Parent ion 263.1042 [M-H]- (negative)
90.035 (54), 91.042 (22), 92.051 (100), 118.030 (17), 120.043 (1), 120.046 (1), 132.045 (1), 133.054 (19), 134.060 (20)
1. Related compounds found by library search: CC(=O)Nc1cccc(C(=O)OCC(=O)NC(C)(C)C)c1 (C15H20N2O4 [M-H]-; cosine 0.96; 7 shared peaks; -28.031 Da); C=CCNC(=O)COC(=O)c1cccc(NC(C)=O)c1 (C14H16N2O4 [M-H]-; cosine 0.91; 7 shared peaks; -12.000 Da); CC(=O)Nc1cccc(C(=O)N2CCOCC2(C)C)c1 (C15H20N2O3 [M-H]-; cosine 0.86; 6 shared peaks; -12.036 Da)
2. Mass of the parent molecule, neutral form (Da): 264.1110
3. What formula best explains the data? C13H16N2O4
4. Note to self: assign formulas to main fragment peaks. 134.060 C8H8NO-; 92.051 C6H6N-; 90.035 C6H4N-
5. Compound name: (ethylcarbamoyl)methyl 3-acetamidobenzoate
6. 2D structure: CC(=O)Nc1cccc(C(=O)OCC(=O)NCC)c1
7. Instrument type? Bruker timsTOF Pro 2
8. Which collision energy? 60 eV
9. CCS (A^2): 158.9
